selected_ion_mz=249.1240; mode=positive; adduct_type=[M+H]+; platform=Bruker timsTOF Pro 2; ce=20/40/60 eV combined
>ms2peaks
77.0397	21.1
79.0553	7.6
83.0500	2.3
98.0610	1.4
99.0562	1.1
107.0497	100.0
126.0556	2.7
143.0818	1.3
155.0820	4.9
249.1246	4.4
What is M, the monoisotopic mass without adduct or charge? 248.1161. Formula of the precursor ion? C13H17N2O3+. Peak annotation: 155.0820 C7H11N2O2+, 107.0497 C7H7O+, 79.0553 C6H7+, 77.0397 C6H5+. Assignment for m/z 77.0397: C6H5+. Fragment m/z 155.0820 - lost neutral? C6H6O. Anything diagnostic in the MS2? 77.0397 = phenyl. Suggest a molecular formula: C13H16N2O3. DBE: 7. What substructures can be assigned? imide, phenol, urea, benzene ring. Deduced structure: CC1NC(=O)N(Cc2cccc(O)c2)C(=O)C1C.
